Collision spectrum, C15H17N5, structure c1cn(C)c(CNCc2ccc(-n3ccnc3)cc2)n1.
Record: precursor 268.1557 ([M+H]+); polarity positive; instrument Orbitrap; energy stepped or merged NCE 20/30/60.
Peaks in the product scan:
54.0336, 77; 83.0602, 40 <C4H7N2+>; 95.0602, 999 <C5H7N2+>; 103.0540, 75 <C8H7+>; 105.0571, 33 <C7H7N+>; 130.0650, 239; 157.0760, 630 <C10H9N2+>; 158.0838, 125 <C10H10N2+>; 172.0870, 53 <C10H10N3+>; 173.0947, 31 <C10H11N3+>; 186.1025, 57 <C11H12N3+>; 268.1558, 372 <C15H18N5+>
